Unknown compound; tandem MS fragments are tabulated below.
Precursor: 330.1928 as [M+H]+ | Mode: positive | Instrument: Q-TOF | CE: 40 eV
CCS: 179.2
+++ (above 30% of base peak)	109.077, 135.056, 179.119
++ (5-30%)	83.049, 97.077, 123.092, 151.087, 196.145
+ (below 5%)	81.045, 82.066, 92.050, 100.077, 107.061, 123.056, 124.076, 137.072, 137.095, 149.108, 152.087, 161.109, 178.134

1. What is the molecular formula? C17H23N5O2
2. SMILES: c1c(C)cncc1NC(=O)NC1CCCOC1c1cnn(CC)c1
